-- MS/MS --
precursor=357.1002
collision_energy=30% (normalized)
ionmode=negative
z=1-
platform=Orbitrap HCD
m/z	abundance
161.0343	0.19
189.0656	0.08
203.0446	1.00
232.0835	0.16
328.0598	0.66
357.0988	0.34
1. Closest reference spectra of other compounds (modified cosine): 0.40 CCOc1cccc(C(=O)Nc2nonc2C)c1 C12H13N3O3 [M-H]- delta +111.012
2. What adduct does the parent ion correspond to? [M-H]-
3. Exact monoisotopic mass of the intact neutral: 358.1084
4. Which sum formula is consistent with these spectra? C19H19ClN2O3
5. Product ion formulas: 328.0598 C17H13ClN2O3-, 232.0835 C12H12N2O3-, 203.0446 C10H7N2O3-
6. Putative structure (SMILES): CCOc1ccc2c(c1)C(NC(C)=O)C(=O)N2Cc1cccc(Cl)c1
